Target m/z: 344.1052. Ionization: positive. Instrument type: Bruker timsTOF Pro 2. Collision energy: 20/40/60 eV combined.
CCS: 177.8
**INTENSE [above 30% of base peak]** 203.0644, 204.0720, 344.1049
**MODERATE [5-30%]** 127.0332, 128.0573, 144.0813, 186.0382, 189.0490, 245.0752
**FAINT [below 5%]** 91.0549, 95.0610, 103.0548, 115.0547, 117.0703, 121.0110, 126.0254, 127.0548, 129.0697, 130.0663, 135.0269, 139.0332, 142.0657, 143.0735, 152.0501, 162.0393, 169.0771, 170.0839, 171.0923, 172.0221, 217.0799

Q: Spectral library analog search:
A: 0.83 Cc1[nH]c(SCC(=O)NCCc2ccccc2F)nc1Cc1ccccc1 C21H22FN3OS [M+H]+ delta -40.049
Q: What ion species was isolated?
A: [M+H]+
Q: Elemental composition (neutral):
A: C15H16F3N3OS
Q: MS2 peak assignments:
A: 245.0752 C13H13N2OS+, 217.0799 C12H13N2S+
Q: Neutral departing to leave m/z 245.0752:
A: C2H4F3N
Q: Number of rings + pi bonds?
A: 8
Q: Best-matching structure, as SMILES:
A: Cc1[nH]c(SCC(=O)NCC(F)(F)F)nc1Cc1ccccc1
